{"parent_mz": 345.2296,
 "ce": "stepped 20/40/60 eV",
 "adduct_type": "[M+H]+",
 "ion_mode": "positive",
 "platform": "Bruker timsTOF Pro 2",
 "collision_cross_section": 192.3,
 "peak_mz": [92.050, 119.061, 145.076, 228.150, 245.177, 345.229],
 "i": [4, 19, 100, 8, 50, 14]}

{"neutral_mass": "344.2212", "precursor_ion": "C19H29N4O2+", "fragments": "245.177 C14H21N4+, 145.076 C9H9N2+, 119.061 C7H7N2+", "neutral_losses": "C5H8O2 (C5H8O2 (Boc group as isobutene + CO2)) to 245.177", "formula": "C19H28N4O2", "rdbe": "8", "groups": "tertiary amine; carbamate; pyridine; piperidine; imidazole", "smiles": "Cc1ccc2nc(CN3CCC(NC(=O)OC(C)(C)C)CC3)cn2c1"}
